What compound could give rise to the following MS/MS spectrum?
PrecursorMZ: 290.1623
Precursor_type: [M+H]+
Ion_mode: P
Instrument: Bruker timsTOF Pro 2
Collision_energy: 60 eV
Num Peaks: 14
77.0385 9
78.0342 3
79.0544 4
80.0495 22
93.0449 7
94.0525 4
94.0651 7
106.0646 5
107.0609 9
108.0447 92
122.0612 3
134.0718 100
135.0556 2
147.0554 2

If [M+H]+ is correct, the neutral compound is 290.1623 - 1.0073 = 289.1550 Da.
15 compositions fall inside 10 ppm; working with C14H19N5O2 (+4.0 ppm; RDBE 8).
Top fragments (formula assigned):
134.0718 C7H8N3+, loss of C7H12N2O2
108.0447 C6H6NO+, loss of C8H14N4O
107.0609 C6H7N2+, loss of C8H13N3O2
93.0449 C5H5N2+, loss of C9H15N3O2
80.0495 C5H6N+, loss of C9H14N4O2
Result: N-[2-(methoxymethyl)-5H,6H,7H,8H-[1,2,4]triazolo[1,5-a]pyridin-6-yl]-1-methyl-1H-pyrrole-3-carboxamide | C14H19N5O2 | COCc1nc2n(n1)CC(NC(=O)c1ccn(C)c1)CC2
Without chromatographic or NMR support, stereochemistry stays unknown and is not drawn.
